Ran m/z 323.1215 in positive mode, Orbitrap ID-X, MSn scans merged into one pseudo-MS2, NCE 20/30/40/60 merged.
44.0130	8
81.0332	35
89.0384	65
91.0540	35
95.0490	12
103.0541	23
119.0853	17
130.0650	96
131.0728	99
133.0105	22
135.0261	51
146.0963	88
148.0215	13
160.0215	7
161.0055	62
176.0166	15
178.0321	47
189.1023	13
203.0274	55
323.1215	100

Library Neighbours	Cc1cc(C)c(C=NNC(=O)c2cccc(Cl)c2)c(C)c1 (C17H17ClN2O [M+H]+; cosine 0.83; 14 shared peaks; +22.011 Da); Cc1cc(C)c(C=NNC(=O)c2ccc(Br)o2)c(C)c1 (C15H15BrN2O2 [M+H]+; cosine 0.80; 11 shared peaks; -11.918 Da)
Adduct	[M+H]+
Formula	C19H18N2OS
Diagnostic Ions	91.0540 = benzyl/tropylium
Name	N'-(mesitylmethylene)-1-benzothiophene-3-carbohydrazide
Smiles	Cc1cc(C)c(C=NNC(=O)c2csc3ccccc23)c(C)c1
